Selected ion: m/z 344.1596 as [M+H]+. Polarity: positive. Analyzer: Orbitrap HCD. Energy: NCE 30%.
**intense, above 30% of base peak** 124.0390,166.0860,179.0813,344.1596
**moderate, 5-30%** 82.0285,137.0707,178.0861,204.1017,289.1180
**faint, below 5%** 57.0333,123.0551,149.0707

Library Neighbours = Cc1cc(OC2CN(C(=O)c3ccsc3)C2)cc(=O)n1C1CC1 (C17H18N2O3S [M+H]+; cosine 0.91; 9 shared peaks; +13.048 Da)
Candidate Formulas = C18H21N3O4 (-2.6 ppm), C18H27ClFNS (-3.9 ppm), C11H26N3O7P (+4.3 ppm); 24 CHNOPSFCl formulas within 5 ppm
Formula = C18H21N3O4
Fragments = 204.1017 C12H14NO2+, 179.0813 C9H11N2O2+, 178.0861 C10H12NO2+, 166.0860 C9H12NO2+, 137.0707 C7H9N2O+, 124.0390 C6H6NO2+, 82.0285 C4H4NO+, 57.0333 C3H5O+
Smiles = c1(C(=O)N2CC(Oc3cc(C)n(C4CC4)c(=O)c3)C2)c(C)noc1C
